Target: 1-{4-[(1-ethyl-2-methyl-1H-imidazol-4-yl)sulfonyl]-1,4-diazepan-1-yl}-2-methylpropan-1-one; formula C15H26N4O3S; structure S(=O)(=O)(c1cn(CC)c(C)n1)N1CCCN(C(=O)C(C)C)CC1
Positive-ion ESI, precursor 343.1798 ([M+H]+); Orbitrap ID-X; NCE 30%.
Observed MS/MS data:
111.091 18 C6H11N2+
132.080 8
163.053 4 C5H11N2O2S+
273.138 100 C11H21N4O2S+
